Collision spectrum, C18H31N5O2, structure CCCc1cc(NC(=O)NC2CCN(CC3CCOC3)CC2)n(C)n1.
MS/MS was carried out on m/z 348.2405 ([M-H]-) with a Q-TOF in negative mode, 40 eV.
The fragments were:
138.104:100 123.081:41 136.088:5
